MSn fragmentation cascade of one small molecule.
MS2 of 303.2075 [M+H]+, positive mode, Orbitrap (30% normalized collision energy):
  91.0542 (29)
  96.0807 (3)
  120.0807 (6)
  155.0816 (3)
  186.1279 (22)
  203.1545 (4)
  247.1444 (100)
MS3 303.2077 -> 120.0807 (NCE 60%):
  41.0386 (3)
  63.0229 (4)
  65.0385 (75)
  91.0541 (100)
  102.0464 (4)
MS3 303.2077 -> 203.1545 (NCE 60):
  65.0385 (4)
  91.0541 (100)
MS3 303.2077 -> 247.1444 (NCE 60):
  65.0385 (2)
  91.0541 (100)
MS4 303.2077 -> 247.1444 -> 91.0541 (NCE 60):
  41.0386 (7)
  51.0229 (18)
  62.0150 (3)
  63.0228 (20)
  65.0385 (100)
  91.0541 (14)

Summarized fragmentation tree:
C18H27N2O2+ -(C10H17NO2)-> C8H10N+
C18H27N2O2+ -(C5H8O2)-> C13H19N2+
C18H27N2O2+ -(C4H8)-> C14H19N2O2+ -(C7H12N2O2)-> C7H7+
Question: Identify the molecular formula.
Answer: C18H26N2O2
Question: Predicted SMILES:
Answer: C1CC12CN(Cc1ccccc1)CC2NC(=O)OC(C)(C)C
